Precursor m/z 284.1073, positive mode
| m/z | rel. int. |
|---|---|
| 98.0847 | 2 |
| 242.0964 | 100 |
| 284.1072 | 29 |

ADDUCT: [M+H]+
CANDIDATE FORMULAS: C8H16F2N5O2P (-3.3 ppm), C12H17N3O3S (+3.4 ppm), C10H19F2N3S2 (+4.2 ppm), C15H13F4N (+5.7 ppm), C14H18ClNO3 (+8.8 ppm); 30 CHNOPSFCl formulas within 10 ppm
FORMULA: C12H17N3O3S
GROUPS: amide, sulfonamide, pyridine
SMILES: C1CN(C(C)=O)CCCN1S(=O)(=O)c1cccnc1
INSTRUMENT: Bruker timsTOF Pro 2
COLLISION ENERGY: 20 eV
CCS: 156.9
